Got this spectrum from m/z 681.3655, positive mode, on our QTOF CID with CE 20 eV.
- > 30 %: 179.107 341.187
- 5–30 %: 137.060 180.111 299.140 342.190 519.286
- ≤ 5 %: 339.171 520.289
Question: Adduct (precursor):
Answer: [2M+H]+
Question: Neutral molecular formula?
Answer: C20H24N2O3
Question: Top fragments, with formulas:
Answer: 341.187 C20H25N2O3+, 339.171 C20H23N2O3+, 299.140 C17H19N2O3+, 179.107 C11H15O2+, 137.060 C8H9O2+
Question: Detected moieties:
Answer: lactam, methoxy, aniline nitrogen, benzene ring
Question: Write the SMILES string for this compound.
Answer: COc1cc(CNc2ccc3c(c2)C(=O)NCC3)ccc1OC(C)C
